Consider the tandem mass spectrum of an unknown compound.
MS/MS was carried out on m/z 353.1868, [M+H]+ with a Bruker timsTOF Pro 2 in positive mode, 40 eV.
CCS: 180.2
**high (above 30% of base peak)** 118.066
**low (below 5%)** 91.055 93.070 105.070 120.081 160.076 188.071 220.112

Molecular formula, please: C21H24N2O3. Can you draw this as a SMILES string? CCOCc1ccccc1CNC(=O)C1Cc2ccccc2N1C(C)=O.
